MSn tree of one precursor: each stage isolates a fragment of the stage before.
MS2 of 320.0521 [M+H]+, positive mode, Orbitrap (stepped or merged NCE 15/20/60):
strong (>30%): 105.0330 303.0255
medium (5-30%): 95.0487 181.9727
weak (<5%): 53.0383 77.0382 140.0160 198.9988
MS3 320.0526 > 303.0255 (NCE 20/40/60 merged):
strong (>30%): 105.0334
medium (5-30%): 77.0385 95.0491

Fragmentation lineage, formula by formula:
C14H14N3O2S2+ -(H3N)-> C14H11N2O2S2+
Suggest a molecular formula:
C14H13N3O2S2
Translate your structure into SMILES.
c1c(C)sc(NC(=S)NC(=O)c2ccccc2)c1C(N)=O
